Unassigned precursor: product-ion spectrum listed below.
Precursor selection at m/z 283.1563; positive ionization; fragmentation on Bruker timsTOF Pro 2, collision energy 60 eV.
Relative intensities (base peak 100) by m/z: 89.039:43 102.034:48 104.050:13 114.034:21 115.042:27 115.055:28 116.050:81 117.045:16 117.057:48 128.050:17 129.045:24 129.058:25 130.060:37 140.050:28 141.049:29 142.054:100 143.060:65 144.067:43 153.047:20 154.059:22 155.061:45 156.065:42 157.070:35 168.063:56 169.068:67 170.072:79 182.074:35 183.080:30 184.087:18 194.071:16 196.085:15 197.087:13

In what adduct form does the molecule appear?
[M+H]+
Neutral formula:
C16H18N4O
Elucidated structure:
CC1COCCN(c2cccc(-n3cccn3)c2C#N)C1
